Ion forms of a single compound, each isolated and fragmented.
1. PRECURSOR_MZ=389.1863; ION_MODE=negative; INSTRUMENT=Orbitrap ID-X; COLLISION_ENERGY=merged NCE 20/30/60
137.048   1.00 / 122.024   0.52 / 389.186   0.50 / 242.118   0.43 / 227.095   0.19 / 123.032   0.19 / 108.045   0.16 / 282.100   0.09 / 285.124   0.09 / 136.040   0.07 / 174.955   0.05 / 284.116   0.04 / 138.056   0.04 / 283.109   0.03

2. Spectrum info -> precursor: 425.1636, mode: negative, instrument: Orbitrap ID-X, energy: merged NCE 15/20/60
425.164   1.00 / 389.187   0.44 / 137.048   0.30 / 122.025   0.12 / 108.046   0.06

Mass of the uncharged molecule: 390.1936 from 389.1863 as [M-H]-, 390.1942 from 425.1636 as [M+Cl]-.
Formula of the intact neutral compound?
C24H26N2O3
Which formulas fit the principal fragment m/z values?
from the [M+Cl]- precursor, 389.187 C24H25N2O3-, 122.025 C6H4NO2-, 108.046 C6H6NO-
Report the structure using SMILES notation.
Cc1ccc(COc2cn(CC(=O)NCCc3ccccc3)c(C)cc2=O)cc1
